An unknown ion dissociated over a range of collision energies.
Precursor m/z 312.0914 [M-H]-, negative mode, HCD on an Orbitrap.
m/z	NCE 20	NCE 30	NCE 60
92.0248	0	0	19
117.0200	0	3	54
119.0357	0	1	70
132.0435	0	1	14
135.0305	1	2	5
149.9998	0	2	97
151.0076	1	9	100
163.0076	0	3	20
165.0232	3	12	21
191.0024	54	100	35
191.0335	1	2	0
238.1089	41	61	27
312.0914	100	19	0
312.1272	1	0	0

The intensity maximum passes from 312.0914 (C15H14N5OS-) at low energy to 151.0076 (C5H3N4S-) at high energy.
1. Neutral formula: C15H15N5OS
2. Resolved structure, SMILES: Cc1cccc(C)c1NC(=O)CSc1ncnc2nc[nH]c12
